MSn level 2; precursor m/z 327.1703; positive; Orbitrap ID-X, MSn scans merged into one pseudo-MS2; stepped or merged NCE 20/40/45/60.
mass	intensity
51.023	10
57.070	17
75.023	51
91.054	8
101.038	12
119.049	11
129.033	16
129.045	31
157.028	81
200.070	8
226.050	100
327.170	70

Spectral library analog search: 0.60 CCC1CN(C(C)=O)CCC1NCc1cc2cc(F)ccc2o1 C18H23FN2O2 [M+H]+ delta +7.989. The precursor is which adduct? [M+H]+. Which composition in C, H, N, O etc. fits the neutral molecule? C19H22N2O3. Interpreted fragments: 226.050 C13H8NO3+; 57.070 C4H9+; 51.023 C4H3+. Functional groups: amide; benzene ring. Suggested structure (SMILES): C(C)CCN(CC)C(=O)c1cc2c(=O)oc3ccccc3c2n1C. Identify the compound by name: N-BUTYL-N-ETHYL-1-METHYL-4-OXO-1H,4H-CHROMENO[4,3-B]PYRROLE-2-CARBOXAMIDE.
